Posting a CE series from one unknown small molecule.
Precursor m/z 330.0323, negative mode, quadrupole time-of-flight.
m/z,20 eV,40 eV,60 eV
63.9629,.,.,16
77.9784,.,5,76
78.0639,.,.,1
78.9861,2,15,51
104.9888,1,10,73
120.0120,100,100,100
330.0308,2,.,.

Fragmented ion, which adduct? [M-H]-
Annotate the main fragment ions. 120.0120 C3H6NO2S-; 104.9888 C2H3NO2S-; 78.9861 CH3O2S-; 77.9784 CH2O2S-; 63.9629 O2S-
Identify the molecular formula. C12H14ClN3O4S
Annotated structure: COc1c(Cl)cccc1-c1noc(C(C)NS(C)(=O)=O)n1
